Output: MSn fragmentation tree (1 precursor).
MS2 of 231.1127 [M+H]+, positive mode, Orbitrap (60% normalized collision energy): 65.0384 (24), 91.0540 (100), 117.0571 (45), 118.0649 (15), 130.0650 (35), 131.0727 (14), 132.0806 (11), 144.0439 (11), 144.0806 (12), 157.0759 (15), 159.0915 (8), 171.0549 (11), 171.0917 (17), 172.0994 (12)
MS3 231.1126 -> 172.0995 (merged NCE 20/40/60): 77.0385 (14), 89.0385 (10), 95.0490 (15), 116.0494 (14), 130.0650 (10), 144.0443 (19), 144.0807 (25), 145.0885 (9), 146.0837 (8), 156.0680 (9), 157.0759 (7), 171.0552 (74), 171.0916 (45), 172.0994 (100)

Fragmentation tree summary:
C13H15N2O2+ -(C2H3O2)-> C11H12N2+
Q: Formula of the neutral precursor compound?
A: C13H14N2O2
Q: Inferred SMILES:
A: CCc1c(C(=O)O)cnn1-c1ccccc1C
